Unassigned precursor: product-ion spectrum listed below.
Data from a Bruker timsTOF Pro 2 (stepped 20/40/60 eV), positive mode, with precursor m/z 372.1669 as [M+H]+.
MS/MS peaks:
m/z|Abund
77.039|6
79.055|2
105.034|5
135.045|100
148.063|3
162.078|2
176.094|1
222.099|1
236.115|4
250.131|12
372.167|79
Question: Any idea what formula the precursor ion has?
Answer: C18H22N5O4+
Question: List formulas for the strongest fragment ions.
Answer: 250.131 C11H16N5O2+, 236.115 C10H14N5O2+, 135.045 C8H7O2+, 105.034 C7H5O+, 77.039 C6H5+
Question: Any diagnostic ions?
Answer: 135.045 = methylenedioxybenzyl or methoxybenzoyl; 77.039 = phenyl
Question: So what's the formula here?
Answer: C18H21N5O4
Question: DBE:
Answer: 11
Question: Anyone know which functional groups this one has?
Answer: alcohol, aniline nitrogen, benzene ring, imidazole, pyrimidine
Question: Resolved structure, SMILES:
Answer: CCN(Cc1ccc2c(c1)OCO2)c1ncnc2c1ncn2C(CO)CO
